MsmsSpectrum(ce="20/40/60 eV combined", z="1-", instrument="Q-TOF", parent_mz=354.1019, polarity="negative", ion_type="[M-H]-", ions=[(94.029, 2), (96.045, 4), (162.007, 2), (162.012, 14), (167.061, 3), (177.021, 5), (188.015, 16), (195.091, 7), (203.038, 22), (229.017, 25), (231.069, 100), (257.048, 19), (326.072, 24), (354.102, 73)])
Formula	C19H18ClN3O2
Fragments	326.072 C17H13ClN3O2-; 257.048 C14H10ClN2O-; 231.069 C13H12ClN2-; 229.017 C12H6ClN2O-; 203.038 C11H8ClN2-; 177.021 C9H6ClN2-; 162.012 C9H5ClN-; 96.045 C5H6NO-
Smiles	c1cc(N2CCCC2C(=O)NCc2ccco2)c2cc(Cl)ccc2n1
